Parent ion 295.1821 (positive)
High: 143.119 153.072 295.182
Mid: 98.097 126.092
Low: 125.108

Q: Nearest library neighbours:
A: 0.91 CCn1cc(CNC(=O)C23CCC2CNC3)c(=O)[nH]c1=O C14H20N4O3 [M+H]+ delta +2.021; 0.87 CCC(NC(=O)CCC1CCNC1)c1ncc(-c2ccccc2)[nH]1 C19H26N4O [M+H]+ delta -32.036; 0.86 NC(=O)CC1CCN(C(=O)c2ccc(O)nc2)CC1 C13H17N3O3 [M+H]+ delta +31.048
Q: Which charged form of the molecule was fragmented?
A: [M+H]+
Q: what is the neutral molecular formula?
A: C16H23FN2O2
Q: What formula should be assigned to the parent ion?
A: C16H24FN2O2+
Q: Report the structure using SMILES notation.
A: COc1cc(C(C)NC(=O)C2(C)CCCNC2)ccc1F
Q: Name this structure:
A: N-[1-(4-fluoro-3-methoxyphenyl)ethyl]-3-methylpiperidine-3-carboxamide
Q: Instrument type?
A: Bruker timsTOF Pro 2
Q: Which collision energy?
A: 20 eV
Q: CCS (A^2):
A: 175.2
